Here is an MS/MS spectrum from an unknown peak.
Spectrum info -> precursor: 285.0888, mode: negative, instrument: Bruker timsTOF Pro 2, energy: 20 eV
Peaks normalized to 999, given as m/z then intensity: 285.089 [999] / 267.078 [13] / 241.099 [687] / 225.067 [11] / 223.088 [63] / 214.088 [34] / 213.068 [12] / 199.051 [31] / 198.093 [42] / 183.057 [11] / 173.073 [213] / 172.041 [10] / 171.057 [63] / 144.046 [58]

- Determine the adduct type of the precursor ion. [M-H]-
- Give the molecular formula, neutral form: C15H14N2O4
- Any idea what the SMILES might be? C1(C(=O)O)CC1C(=O)NCc1cc(=O)[nH]c2ccccc12
